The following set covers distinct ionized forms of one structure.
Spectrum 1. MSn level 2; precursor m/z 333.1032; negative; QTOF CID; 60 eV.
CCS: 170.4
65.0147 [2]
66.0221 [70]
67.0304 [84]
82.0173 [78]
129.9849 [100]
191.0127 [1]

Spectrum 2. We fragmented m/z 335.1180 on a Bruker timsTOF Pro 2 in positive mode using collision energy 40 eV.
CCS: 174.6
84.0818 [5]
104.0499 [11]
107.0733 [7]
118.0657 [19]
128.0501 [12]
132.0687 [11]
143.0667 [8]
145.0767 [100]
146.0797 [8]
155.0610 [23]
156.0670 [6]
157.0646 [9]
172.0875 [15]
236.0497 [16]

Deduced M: 334.1105 from 333.1032 as [M-H]-; 334.1107 from 335.1180 as [M+H]+.
{"formula": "C15H18N4O3S", "fragments": "from the [M+H]+ precursor, 236.0497 C10H10N3O2S+, 155.0610 C10H7N2+, 145.0767 C9H9N2+, 128.0501 C9H6N+, 118.0657 C8H8N+", "name": "N-{3-[(2-oxopiperidin-1-yl)methyl]phenyl}-1H-pyrazole-4-sulfonamide", "smiles": "O=C1CCCCN1Cc1cccc(NS(=O)(=O)c2cn[nH]c2)c1"}
